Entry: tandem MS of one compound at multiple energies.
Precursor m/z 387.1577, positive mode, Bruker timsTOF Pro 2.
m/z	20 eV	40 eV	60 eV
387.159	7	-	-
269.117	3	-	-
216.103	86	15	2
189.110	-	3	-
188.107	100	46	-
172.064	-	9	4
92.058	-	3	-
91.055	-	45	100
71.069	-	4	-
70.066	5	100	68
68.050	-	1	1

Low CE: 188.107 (C12H14NO+) most intense. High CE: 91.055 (C7H7+) most intense.
Adduct: [M+H]+
Formula: C20H23ClN4O2
Smiles: c1cccc(CC(=O)N2CCCC2C(=O)N2CCC(n3cc(Cl)cn3)C2)c1
